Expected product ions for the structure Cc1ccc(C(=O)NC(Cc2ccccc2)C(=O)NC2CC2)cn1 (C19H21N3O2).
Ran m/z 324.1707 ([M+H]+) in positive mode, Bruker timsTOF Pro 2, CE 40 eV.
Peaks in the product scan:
	92.0499,9% [C6H6N+]
	93.0575,9% [C6H7N+]
	120.0449,38% [C7H6NO+]
	122.0610,4% [C7H8NO+]
	148.0638,23% [C8H8N2O+]
	194.0973,3%
	210.0923,7% [C14H12NO+]
	212.1078,10%
	222.0923,3% [C15H12NO+]
	239.1186,100% [C15H15N2O+]
